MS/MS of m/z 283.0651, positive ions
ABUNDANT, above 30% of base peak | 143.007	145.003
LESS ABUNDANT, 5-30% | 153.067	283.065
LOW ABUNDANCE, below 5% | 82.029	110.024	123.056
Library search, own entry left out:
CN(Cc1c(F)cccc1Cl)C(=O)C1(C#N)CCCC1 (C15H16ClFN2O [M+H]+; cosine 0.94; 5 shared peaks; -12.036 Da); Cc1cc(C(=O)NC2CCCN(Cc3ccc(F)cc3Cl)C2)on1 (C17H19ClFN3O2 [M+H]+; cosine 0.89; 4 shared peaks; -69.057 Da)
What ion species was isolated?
[M+H]+
State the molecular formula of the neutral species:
C13H12ClFN2O2
Which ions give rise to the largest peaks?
153.067 C7H9N2O2+, 143.007 C7H5ClF+, 123.056 C6H7N2O+
What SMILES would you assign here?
Cc1cc(C(=O)N(C)Cc2c(F)cccc2Cl)on1
Which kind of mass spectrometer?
Bruker timsTOF Pro 2
Which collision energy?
20 eV
Collision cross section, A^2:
157.2
